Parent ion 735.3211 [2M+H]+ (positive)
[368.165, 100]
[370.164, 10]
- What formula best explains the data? C17H25N3O4S
- Formula, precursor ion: C34H51N6O8S2+
- Index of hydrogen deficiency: 7
- Instrument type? Bruker timsTOF Pro 2
- Energy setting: 40 eV
- Collision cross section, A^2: 284.3
